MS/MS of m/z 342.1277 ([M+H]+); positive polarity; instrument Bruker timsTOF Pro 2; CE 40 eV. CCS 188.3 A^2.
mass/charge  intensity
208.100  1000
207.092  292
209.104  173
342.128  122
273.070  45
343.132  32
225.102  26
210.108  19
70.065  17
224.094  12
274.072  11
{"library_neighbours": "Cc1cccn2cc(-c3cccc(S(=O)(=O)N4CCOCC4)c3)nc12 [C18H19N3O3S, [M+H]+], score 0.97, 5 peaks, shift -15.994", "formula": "C18H19N3O2S", "smiles": "Cc1ccc2nc(-c3cccc(S(=O)(=O)N4CCCC4)c3)cn2c1"}
